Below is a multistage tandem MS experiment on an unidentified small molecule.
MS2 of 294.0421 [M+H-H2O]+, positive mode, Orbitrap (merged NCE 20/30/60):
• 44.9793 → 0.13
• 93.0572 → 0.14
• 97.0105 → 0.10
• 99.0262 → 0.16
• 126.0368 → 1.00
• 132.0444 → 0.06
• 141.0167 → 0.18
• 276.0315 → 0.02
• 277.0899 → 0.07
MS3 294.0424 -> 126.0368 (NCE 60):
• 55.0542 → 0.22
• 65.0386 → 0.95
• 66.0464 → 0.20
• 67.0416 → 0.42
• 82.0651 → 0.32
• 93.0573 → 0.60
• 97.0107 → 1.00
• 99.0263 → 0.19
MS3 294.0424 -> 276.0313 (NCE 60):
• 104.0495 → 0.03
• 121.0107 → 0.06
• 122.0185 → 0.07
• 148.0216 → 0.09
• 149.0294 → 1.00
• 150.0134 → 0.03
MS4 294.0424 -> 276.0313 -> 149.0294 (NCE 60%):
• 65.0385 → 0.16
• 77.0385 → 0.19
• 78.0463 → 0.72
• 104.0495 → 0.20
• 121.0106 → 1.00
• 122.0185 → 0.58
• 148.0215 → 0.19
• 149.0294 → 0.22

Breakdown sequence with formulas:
C14H13FNOS2+ -(C8H5FOS)-> C6H8NS+
C14H13FNOS2+ -(H2O)-> C14H11FNS2+ -(C6H4FS)-> C8H7NS+
formula	C14H14FNO2S2
smiles	c1(F)ccc(SCC(=O)NCC(O)c2ccsc2)cc1
